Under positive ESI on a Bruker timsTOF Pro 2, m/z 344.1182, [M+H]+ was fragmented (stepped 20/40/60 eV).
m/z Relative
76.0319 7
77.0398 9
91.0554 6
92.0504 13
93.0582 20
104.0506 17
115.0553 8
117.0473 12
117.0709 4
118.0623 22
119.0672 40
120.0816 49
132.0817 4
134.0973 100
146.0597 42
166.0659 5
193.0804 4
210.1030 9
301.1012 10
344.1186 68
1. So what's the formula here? C16H17N5O2S
2. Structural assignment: CC(C)N(c1ccccc1)S(=O)(=O)c1cccc(-n2cnnn2)c1
